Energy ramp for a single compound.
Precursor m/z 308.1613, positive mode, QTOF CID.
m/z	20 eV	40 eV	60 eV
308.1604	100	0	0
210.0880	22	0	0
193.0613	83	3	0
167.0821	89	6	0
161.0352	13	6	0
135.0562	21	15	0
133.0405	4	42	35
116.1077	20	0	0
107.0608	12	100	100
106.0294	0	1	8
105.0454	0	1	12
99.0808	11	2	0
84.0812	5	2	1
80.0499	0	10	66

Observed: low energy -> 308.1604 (C15H22N3O4+) base peak; high energy -> 107.0608 (C6H7N2+) base peak.
Adduct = [M+H]+
Fragments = 210.0880 C9H12N3O3+; 193.0613 C9H9N2O3+; 167.0821 C8H11N2O2+; 161.0352 C8H5N2O2+; 135.0562 C7H7N2O+; 133.0405 C7H5N2O+; 116.1077 C6H14NO+; 107.0608 C6H7N2+
Formula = C15H21N3O4
Smiles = c1(NC(=O)NC2(COC)CCC2)cccc(CC(=O)OC)n1
